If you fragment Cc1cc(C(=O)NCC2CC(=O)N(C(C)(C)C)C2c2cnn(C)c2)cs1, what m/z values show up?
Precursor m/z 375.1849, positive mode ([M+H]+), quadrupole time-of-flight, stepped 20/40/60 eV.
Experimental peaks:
mass_to_charge = 95.061, i = 4.1
mass_to_charge = 121.077, i = 22.2
mass_to_charge = 125.007, i = 19.2
mass_to_charge = 133.077, i = 20.2
mass_to_charge = 135.093, i = 5.5
mass_to_charge = 149.072, i = 8.2
mass_to_charge = 161.072, i = 23.4
mass_to_charge = 166.099, i = 29.9
mass_to_charge = 178.099, i = 100.0
mass_to_charge = 222.161, i = 28.8
mass_to_charge = 234.161, i = 47.4
mass_to_charge = 375.186, i = 5.5
Ion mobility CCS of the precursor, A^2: 191.9
